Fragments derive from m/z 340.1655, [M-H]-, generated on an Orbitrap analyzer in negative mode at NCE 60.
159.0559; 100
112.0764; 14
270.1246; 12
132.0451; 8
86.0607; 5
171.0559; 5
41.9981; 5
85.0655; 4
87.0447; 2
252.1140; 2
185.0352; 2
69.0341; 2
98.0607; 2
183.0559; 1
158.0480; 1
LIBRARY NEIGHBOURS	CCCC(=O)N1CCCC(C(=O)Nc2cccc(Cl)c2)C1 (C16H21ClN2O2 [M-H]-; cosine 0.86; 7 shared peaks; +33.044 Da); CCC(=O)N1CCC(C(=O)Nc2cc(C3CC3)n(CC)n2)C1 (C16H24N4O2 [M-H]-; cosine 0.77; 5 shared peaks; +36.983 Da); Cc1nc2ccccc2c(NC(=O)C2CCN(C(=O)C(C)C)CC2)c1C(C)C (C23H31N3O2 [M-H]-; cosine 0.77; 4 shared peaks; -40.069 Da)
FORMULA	C19H23N3O3
FRAGMENTS	270.1246 C15H16N3O2-, 159.0559 C9H7N2O-, 132.0451 C8H6NO-, 112.0764 C6H10NO-, 86.0607 C4H8NO-
GROUPS	amide; benzene ring; pyridine; piperidine
SMILES	CCCC(=O)N1CCCC(C(=O)Nc2cccc3c(=O)[nH]ccc23)C1
